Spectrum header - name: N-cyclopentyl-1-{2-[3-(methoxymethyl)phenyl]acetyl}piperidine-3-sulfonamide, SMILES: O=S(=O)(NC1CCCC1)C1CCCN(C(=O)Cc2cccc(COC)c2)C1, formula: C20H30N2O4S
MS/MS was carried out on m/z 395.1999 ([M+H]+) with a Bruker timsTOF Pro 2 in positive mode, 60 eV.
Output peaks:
M/Z, Height, annotation
105.0707, 1.00, C8H9+
84.0815, 0.84, C5H10N+
131.0501, 0.47, C9H7O+
82.0658, 0.30, C5H8N+
103.0550, 0.27, C8H7+
77.0396, 0.18, C6H5+
79.0551, 0.17, C6H7+
83.0737, 0.08, C5H9N+
141.0710, 0.07, 
80.0503, 0.05, C5H6N+
98.0613, 0.04, C5H8NO+
143.0875, 0.03, 
186.1282, 0.03, C13H16N+
146.0272, 0.03, C5H8NO2S+
154.0785, 0.03, 
129.0701, 0.03, 
104.0628, 0.02, C8H8+
